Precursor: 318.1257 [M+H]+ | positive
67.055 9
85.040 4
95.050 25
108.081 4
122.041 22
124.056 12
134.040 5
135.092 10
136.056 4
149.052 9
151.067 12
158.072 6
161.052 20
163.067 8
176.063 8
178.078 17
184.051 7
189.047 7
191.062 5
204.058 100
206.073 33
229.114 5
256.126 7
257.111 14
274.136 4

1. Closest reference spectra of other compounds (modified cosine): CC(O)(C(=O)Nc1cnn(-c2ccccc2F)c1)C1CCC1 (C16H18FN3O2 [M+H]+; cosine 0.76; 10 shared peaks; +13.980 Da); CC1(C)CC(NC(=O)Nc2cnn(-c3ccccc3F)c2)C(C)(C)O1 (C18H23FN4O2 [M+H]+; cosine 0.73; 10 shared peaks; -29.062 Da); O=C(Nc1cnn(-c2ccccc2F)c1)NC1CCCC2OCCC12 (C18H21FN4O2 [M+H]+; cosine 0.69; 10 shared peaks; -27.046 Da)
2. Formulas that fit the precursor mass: C16H16FN3O3 (+2.7 ppm), C13H20ClF4NO (+4.6 ppm), C11H25ClFN3S2 (+6.9 ppm), C9H21F2N5OS2 (+9.0 ppm); 51 CHNOPSFCl formulas within 10 ppm
3. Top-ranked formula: C16H16FN3O3
4. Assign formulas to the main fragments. 206.073 C10H9FN3O+; 204.058 C10H7FN3O+; 161.052 C9H6FN2+
5. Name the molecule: 1-{[1-(2-fluorophenyl)-1H-pyrazol-4-yl]carbamoyl}cyclopentane-1-carboxylic acid
6. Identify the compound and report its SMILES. O=C(O)C1(C(=O)Nc2cnn(-c3ccccc3F)c2)CCCC1
7. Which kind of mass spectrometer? Bruker timsTOF Pro 2
8. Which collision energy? 40 eV
9. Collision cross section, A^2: 177.0
